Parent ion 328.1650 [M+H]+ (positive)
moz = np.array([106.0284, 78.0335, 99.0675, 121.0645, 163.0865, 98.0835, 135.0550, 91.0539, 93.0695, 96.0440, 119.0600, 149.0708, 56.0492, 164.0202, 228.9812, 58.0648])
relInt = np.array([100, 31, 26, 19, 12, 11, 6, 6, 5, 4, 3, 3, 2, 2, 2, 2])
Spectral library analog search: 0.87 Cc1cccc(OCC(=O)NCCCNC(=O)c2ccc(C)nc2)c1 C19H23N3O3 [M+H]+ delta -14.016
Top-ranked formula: C18H21N3O3
Which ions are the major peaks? 163.0865 C9H11N2O+, 121.0645 C8H9O+, 106.0284 C6H4NO+, 99.0675 C5H9NO+, 78.0335 C5H4N+
Assign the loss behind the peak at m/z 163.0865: C9H11NO2
RDBE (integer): 10
Give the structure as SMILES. Cc1ccc(OCC(=O)NCCCNC(=O)c2cccnc2)cc1
Annotated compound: N-[3-(2-p-Tolyloxy-acetylamino)-propyl]-nicotinamide
Instrument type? Orbitrap ID-X
Which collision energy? NCE 60%
